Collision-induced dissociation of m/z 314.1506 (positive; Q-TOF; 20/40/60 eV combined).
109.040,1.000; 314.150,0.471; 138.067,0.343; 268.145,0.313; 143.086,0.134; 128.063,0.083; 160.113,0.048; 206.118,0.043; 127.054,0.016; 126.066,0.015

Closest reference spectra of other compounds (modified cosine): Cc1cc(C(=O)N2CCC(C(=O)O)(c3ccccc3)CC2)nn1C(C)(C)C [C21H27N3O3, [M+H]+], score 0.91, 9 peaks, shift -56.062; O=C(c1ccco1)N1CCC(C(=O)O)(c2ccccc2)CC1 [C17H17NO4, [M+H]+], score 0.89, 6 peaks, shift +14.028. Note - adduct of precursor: [M+H]+. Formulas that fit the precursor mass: C17H19N3O3 (+2.2 ppm), C14H23ClF3NO (+4.1 ppm), C12H20ClN7O (+4.9 ppm); 35 CHNOPSFCl formulas within 10 ppm. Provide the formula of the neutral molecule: C17H19N3O3. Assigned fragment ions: 268.145 C16H18N3O+; 138.067 C6H8N3O+; 109.040 C5H5N2O+. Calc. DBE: 10. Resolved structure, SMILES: Cc1cc(C(=O)N2CCC(C(=O)O)(c3ccccc3)CC2)n[nH]1. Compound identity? 1-(5-methyl-1H-pyrazole-3-carbonyl)-4-phenylpiperidine-4-carboxylic acid.
